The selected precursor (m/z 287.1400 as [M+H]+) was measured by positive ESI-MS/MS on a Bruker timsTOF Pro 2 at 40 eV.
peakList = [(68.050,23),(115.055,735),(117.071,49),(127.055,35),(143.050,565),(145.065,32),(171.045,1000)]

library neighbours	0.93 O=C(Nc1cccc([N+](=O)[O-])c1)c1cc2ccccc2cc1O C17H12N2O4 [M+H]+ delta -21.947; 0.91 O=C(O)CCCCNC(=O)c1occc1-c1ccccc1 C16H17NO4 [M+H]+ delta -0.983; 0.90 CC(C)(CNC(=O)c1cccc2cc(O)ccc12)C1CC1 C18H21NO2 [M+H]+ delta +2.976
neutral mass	286.1317
formula	C16H18N2O3
rdbe	9
groups	amide; methoxy; secondary amine; benzene ring; pyrrolidine; furan
smiles	COC1CNCC1NC(=O)c1cccc(-c2ccoc2)c1
